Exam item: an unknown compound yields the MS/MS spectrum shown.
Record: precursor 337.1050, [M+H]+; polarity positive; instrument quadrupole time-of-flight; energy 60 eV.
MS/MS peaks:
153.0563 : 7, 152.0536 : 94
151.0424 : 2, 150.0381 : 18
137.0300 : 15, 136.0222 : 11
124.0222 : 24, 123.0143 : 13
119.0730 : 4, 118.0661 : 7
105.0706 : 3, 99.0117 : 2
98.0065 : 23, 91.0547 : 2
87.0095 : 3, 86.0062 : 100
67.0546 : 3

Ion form [M+H]+; neutral M computed as 337.1050 - 1.0073 = 336.0977.
Elemental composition C16H20N2O2S2 (+3.3 ppm, RDBE 8), picked from 93 formulas within 10 ppm.
Working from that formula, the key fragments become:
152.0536 C8H10NS+, loss of C8H11NO2S
150.0381 C8H8NS+, loss of C8H13NO2S
124.0222 C6H6NS+, loss of C10H15NO2S
98.0065 C4H4NS+, loss of C12H17NO2S
86.0062 C3H4NS+, loss of C13H17NO2S
Note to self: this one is Cc1ccc(C)c(S(=O)(=O)NC2(c3nccs3)CCCC2)c1, C16H20N2O2S2.
